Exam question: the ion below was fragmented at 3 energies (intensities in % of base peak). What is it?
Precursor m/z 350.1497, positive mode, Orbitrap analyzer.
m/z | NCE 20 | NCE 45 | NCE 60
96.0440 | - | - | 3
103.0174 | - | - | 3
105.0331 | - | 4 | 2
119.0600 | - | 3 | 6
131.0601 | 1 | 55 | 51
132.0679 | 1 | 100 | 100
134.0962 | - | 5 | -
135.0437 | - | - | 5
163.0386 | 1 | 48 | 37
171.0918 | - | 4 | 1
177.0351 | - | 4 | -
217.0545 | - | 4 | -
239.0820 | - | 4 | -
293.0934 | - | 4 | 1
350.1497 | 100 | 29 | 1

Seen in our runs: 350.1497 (C20H20N3O3+) tops the low-energy scan, 132.0679 (C8H8N2+) tops the high-energy scan.
Which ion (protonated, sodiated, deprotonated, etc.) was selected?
[M+H]+
What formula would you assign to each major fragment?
163.0386 C9H7O3+; 132.0679 C8H8N2+; 131.0601 C8H7N2+
What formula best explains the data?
C20H19N3O3
Translate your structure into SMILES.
COC(=O)c1ccc(C(=O)N(Cc2cnc3ccccn23)C2CC2)cc1
